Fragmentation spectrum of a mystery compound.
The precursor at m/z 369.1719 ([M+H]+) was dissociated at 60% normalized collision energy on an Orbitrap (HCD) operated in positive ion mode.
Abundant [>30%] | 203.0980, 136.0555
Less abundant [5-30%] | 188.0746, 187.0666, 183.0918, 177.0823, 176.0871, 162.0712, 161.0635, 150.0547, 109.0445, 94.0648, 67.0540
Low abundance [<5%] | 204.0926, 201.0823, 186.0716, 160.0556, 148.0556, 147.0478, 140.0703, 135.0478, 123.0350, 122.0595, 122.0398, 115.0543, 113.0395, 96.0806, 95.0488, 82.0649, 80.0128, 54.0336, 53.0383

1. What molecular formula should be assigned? C20H21FN4O2
2. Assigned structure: c12c(noc1C(=O)NC(C)c1cnn(-c3ccc(F)cc3)c1C)CCCC2
3. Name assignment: N-{1-[1-(4-fluorophenyl)-5-methyl-1H-pyrazol-4-yl]ethyl}-4,5,6,7-tetrahydro-2,1-benzoxazole-3-carboxamide
